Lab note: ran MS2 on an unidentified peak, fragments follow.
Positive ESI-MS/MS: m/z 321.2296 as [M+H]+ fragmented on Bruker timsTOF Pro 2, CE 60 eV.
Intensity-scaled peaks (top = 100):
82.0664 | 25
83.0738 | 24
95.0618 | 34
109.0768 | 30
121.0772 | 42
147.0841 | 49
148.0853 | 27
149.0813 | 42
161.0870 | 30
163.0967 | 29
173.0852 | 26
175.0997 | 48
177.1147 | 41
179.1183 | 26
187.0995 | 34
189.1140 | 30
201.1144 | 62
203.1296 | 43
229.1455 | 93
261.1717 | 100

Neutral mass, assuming [M+H]+: 321.2296 - 1.0073 = 320.2223 Da.
Note: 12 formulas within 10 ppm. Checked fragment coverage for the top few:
C15H33N2O3P -1.7 ppm, 50%
C17H28N4O2 +3.4 ppm, 56%
C10H25FN10O +8.2 ppm, 58%
Result: C17H28N4O2 (+3.4 ppm, RDBE 6). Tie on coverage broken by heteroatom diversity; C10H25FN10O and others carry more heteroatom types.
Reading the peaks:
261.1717 C14H21N4O+, loss of C3H8O
229.1455 C13H17N4+, loss of C4H12O2
203.1296 C11H15N4+, loss of C6H14O2
201.1144 C11H13N4+, loss of C6H16O2
187.0995 C10H11N4+, loss of C7H18O2
177.1147 C9H13N4+, loss of C8H16O2
175.0997 C9H11N4+, loss of C8H18O2
149.0813 C7H9N4+, loss of C10H20O2
95.0618 C5H7N2+, loss of C12H22N2O2
Fragment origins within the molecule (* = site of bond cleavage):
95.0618 *c1ncnc(*)c1C
With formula C17H28N4O2, the structure that explains the spectrum is c1(C)c(N2CCCC(OC)C2)ncnc1N1CCCC(OC)C1.
Remember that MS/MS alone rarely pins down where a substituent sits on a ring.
